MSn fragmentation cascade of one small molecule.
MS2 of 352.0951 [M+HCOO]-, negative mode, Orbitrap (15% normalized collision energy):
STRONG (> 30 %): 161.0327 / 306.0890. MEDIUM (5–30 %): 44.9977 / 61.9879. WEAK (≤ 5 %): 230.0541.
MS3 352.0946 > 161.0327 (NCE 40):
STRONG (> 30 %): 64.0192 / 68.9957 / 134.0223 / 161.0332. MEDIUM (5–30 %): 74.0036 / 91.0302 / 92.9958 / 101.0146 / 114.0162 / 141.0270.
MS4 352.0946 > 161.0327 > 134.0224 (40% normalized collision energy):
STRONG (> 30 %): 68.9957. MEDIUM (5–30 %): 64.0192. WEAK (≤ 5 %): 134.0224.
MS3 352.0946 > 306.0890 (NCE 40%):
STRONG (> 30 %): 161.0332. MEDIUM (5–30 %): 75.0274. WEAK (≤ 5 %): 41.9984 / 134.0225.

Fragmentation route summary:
C13H17F3N3O3S- -(C7H13NO3S)-> C6H4F3N2- -(CHN)-> C5H3F3N-
C13H17F3N3O3S- -(CH2O2)-> C12H15F3N3OS-
Formula: C12H16F3N3OS
Smiles: CC(C)SCCNC(=O)Nc1cc(C(F)(F)F)ccn1
